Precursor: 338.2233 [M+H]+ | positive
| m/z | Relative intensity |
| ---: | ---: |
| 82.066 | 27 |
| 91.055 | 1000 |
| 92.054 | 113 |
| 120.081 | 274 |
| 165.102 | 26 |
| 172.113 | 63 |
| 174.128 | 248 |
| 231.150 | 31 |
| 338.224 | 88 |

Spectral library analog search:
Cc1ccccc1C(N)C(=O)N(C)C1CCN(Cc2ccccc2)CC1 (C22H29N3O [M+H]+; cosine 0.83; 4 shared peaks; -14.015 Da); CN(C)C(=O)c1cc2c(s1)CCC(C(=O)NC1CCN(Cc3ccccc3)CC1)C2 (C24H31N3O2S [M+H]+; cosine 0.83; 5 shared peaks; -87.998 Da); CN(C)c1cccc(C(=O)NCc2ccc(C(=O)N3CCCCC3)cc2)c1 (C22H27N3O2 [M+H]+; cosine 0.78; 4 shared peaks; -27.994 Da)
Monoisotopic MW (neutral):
337.2154
Empirical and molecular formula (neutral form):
C21H27N3O
Parent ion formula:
C21H28N3O+
Can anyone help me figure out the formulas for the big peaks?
231.150 C14H19N2O+; 174.128 C12H16N+; 172.113 C12H14N+; 120.081 C8H10N+; 91.055 C7H7+
Diagnostic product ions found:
91.055 = benzyl/tropylium
Which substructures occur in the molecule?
amide; tertiary amine; benzene ring; pyridine; piperidine
Translate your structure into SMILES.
c1ccncc1C(C)(C)C(=O)NC1CCN(Cc2ccccc2)CC1
Which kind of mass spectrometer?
Bruker timsTOF Pro 2
Collision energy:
40 eV
CCS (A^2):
183.8
